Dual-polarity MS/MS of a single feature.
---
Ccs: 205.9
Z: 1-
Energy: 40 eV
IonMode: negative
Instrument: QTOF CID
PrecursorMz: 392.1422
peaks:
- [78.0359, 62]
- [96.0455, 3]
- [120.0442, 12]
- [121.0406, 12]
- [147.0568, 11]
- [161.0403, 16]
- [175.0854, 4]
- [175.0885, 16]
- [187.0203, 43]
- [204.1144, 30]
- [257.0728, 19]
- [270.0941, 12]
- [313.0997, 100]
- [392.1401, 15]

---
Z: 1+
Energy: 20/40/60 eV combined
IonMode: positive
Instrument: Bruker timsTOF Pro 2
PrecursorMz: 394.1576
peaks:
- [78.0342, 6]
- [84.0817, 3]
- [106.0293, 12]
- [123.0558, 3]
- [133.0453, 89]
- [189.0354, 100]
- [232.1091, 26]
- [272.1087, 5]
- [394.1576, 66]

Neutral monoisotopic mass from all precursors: 393.1495 from 392.1422 as [M-H]-; 393.1503 from 394.1576 as [M+H]+.
Molecular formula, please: C22H20FN3O3. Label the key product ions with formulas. from the [M+H]+ precursor, 272.1087 C16H15FNO2+; 189.0354 C11H6FO2+; 133.0453 C9H6F+; 78.0342 C5H4N+. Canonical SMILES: O=C(NC1CCN(C(=O)c2ccc(-c3ccc(F)cc3)o2)CC1)c1cccnc1.
